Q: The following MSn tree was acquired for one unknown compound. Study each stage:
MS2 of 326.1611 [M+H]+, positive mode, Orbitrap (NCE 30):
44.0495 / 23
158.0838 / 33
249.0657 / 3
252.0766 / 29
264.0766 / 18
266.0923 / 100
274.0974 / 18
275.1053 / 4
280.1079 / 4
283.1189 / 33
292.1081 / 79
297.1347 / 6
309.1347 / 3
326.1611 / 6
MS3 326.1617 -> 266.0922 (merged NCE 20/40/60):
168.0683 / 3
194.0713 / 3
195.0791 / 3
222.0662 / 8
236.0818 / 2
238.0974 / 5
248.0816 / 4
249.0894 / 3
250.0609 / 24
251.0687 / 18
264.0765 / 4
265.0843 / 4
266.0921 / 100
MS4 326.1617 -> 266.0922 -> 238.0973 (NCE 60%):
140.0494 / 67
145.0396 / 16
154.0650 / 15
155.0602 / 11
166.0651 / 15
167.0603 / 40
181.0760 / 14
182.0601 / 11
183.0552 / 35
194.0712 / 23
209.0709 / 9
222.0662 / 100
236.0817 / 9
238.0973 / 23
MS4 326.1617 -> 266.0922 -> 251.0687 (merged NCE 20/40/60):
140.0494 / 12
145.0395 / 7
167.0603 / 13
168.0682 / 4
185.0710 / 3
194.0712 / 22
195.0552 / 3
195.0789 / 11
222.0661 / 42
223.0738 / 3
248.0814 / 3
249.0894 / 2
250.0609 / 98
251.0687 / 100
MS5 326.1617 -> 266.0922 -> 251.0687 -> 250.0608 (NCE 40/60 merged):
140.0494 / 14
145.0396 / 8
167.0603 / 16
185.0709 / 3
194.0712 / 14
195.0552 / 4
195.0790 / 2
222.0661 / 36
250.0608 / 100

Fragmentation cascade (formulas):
C17H20N5O2+ -(C2H8N2)-> C15H12N3O2+ -(CO)-> C14H12N3O+
C17H20N5O2+ -(C2H8N2)-> C15H12N3O2+ -(CH3)-> C14H9N3O2+ -(H)-> C14H8N3O2+
1. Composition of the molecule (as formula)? C17H19N5O2
2. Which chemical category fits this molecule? Organoheterocyclic compounds > Isoquinolines and derivatives > Isoquinoline quinones
3. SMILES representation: NCCNc1ccc(NCCN)c2c1C(=O)c1ccncc1C2=O
4. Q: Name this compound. Pixantrone
